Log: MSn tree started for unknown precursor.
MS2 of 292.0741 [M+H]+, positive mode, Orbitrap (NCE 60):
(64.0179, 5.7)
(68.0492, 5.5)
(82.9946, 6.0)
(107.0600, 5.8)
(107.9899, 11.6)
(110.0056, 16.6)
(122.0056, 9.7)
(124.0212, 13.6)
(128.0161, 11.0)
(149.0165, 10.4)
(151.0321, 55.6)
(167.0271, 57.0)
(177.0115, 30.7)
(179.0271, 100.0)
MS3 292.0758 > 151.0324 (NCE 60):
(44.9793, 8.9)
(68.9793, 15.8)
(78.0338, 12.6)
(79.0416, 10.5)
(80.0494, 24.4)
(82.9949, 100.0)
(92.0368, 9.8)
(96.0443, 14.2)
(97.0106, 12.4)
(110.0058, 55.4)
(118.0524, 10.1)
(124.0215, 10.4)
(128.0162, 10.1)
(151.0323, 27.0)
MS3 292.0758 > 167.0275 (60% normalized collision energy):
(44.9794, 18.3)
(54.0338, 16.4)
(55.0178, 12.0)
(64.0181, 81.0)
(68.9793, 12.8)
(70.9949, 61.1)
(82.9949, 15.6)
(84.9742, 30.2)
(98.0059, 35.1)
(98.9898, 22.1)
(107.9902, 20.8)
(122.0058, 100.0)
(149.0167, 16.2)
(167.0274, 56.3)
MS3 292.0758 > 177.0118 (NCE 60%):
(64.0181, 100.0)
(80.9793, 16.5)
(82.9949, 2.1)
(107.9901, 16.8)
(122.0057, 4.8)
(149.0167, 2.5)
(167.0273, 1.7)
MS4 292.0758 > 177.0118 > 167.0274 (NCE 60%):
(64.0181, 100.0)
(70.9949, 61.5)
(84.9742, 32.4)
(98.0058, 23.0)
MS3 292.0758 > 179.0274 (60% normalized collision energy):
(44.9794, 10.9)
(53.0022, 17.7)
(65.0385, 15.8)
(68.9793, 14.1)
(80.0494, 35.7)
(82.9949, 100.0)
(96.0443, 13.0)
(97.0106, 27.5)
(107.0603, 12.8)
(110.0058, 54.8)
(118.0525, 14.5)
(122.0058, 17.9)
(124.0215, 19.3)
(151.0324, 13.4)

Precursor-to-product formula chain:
C13H14N3O3S+ -(C6H7NO3)-> C7H7N2S+
C13H14N3O3S+ -(C5H9NO2)-> C8H5N2OS+
C13H14N3O3S+ -(C5H7NO2)-> C8H7N2OS+
Provide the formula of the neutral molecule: C13H13N3O3S
Structure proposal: Cc1nsc2ncc(C(=O)N3CCC(C(=O)O)C3)cc12
